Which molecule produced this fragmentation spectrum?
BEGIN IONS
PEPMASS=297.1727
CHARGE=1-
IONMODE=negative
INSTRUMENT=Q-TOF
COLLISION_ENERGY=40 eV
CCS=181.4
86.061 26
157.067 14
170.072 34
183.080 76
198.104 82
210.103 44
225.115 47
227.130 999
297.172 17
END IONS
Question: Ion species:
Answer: [M-H]-
Question: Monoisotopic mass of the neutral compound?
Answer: 298.1794
Question: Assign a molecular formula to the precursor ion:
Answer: C17H21N4O-
Question: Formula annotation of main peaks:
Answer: 227.130 C13H15N4-, 225.115 C13H13N4-, 210.103 C13H12N3-, 198.104 C12H12N3-, 170.072 C10H8N3-
Question: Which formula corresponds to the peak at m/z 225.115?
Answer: C13H13N4-
Question: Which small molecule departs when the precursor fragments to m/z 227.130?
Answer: C4H6O
Question: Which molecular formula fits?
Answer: C17H22N4O
Question: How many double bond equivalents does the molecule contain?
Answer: 9
Question: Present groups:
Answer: amide; benzene ring; piperidine
Question: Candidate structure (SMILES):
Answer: CCCC(=O)N1CCC(c2nc(-c3ccccc3)n[nH]2)CC1
Question: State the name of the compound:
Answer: 1-[4-(3-phenyl-1H-1,2,4-triazol-5-yl)piperidin-1-yl]butan-1-one
